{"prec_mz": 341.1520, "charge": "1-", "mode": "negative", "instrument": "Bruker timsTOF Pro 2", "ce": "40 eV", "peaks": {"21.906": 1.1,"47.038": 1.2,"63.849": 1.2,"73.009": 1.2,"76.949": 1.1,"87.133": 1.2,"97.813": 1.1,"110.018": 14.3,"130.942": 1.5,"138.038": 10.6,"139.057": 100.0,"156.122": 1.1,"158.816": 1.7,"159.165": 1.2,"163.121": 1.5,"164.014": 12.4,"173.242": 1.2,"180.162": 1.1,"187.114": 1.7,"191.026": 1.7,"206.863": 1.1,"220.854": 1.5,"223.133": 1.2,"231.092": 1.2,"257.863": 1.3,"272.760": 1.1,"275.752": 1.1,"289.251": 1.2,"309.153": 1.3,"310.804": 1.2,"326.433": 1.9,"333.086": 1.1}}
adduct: [M+HCOO]-
formula: C15H21FN2O3
smiles: CCOc1ccc(CNC(=O)NCC2CCOC2)cc1F
